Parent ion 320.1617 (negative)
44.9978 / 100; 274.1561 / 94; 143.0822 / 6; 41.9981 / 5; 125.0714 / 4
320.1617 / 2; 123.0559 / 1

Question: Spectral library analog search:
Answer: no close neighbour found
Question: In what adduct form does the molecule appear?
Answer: [M+HCOO]-
Question: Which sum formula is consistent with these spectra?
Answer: C15H21N3O2
Question: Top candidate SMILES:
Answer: C1NCC(O)C1CC(=O)NCc1cncc2c1CCC2
Question: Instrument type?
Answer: Orbitrap ID-X
Question: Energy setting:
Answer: stepped or merged NCE 15/20/60
